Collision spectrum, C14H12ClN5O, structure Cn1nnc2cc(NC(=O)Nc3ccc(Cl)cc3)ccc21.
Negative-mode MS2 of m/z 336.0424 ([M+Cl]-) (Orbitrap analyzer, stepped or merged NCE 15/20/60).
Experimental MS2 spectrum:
119.061:108 126.011:549 147.067:81 300.066:999 336.042:135
